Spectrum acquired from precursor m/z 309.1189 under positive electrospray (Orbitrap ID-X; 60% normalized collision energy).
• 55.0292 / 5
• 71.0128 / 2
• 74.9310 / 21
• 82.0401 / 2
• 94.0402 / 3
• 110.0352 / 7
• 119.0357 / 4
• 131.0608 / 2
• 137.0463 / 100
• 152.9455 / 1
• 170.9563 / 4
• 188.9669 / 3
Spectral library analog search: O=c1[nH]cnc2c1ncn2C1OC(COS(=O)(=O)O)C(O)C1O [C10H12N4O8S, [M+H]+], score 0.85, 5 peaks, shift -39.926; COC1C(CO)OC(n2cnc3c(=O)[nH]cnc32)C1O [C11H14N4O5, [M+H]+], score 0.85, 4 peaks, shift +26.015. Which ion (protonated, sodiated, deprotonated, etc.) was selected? [M+H]+. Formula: C13H16N4O5. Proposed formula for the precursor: C13H17N4O5+. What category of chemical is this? Nucleosides, nucleotides, and analogues / Purine nucleosides. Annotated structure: CC1(C)OC2C(CO)OC(n3cnc4c(=O)nc[nH]c43)C2O1. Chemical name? 2',3'-O-Isopropylideneinosine.
